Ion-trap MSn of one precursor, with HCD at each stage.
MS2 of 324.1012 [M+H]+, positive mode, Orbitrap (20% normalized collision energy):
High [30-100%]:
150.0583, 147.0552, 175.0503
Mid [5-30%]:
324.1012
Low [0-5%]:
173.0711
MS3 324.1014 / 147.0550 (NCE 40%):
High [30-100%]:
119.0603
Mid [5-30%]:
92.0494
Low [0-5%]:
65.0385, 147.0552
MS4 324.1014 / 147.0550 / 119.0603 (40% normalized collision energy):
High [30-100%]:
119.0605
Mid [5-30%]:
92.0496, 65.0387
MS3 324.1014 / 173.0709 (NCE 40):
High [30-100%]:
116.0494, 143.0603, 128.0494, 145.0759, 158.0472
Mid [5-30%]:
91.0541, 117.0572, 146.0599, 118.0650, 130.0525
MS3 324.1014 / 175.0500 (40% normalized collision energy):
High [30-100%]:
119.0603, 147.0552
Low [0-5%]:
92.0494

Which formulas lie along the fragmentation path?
C14H18N3O4S+, minus C6H11NO3S gives C8H7N2O+, minus CO gives C7H7N2+
C14H18N3O4S+, minus C5H11NO2S gives C9H7N2O2+
{"formula": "C14H17N3O4S", "smiles": "CS(=O)(=O)C1CCN(C(=O)Cn2c(=O)[nH]c3ccccc32)C1"}
